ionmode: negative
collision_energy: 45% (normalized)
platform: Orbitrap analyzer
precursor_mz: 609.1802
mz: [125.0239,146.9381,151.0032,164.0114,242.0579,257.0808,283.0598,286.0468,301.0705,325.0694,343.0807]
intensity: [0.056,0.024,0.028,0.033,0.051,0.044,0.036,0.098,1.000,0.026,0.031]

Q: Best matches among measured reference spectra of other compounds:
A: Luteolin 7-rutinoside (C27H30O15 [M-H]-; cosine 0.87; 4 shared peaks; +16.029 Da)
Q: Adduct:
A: [M-H]-
Q: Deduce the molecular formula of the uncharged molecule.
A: C28H34O15
Q: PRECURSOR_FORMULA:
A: C28H33O15-
Q: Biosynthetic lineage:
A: Shikimates and Phenylpropanoids / Flavonoids / Flavanones
Q: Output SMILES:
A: COc1ccc(C2CC(=O)c3c(O)cc(OC4OC(CO)C(O)C(O)C4OC4OC(C)C(O)C(O)C4O)cc3O2)cc1O
Q: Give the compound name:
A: Neohesperidin
Q: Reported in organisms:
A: Citrus reticulata, Citrus deliciosa, Citrus maxima, Citrus japonica, among others
